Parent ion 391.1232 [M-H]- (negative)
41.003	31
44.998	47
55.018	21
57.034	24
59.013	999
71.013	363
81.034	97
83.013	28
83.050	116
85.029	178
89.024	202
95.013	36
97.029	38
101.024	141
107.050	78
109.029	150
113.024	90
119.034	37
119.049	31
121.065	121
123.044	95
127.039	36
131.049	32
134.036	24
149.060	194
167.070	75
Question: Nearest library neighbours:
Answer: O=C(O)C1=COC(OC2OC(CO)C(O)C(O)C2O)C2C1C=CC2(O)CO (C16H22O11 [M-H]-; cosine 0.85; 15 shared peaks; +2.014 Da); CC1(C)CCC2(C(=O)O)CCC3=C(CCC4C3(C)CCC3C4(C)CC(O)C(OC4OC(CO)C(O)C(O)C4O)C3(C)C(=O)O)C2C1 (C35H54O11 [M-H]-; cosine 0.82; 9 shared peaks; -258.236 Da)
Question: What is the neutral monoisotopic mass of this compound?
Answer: 392.1319
Question: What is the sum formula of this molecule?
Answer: C16H24O11
Question: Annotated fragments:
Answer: 149.060 C9H9O2-; 121.065 C8H9O-; 109.029 C6H5O2-; 101.024 C4H5O3-; 89.024 C3H5O3-; 85.029 C4H5O2-; 71.013 C3H3O2-; 59.013 C2H3O2-
Question: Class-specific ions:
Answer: 113.024 = hexuronic-acid or hexose ring fragment; 59.013 = acetate or sugar cross-ring ion
Question: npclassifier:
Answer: Terpenoids; Monoterpenoids; Iridoids monoterpenoids
Question: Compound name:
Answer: Shanzhiside
Question: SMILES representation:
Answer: CC1(O)CC(O)C2C(C(=O)O)=COC(OC3OC(CO)C(O)C(O)C3O)C21
Question: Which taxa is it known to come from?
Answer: Gardenia jasminoides, Barleria lupulina, Phlomoides hamosa, among others
Question: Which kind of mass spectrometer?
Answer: Orbitrap ID-X
Question: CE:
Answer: NCE 60
